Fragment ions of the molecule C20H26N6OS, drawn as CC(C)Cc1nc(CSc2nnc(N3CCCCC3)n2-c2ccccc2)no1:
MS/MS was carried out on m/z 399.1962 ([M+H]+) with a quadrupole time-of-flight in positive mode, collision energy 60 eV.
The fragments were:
231.071: 100 | 187.124: 89 | 259.102: 40 | 261.117: 31 | 205.057: 27 | 204.060: 26 | 131.062: 25 | 84.082: 24 | 169.055: 23 | 183.068: 19 | 160.113: 19 | 260.110: 13
